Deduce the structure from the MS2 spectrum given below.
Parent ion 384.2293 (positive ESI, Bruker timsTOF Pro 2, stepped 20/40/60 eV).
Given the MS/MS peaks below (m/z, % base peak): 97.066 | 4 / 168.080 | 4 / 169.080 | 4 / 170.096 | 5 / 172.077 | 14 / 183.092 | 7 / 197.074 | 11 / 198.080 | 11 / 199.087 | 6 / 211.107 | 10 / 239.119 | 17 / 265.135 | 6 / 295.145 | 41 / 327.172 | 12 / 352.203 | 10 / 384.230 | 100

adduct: [M+H]+
neutral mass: 383.2209
precursor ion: C22H30N3O3+
fragments: 352.203 C21H26N3O2+; 327.172 C19H23N2O3+; 295.145 C18H19N2O2+; 265.135 C17H17N2O+; 239.119 C15H15N2O+; 198.080 C12H10N2O+; 197.074 C12H9N2O+; 183.092 C12H11N2+
neutral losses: CH4O (methanol) to 352.203
formula: C22H29N3O3
groups: amide, methoxy, tertiary amine, benzene ring, pyridine
name: 2-ethyl-N-[(4-methoxyoxan-4-yl)methyl]-1H,2H,3H,4H-benzo[b]1,6-naphthyridine-10-carboxamide
smiles: C1(CNC(=O)c2c3c(nc4ccccc24)CCN(CC)C3)(OC)CCOCC1
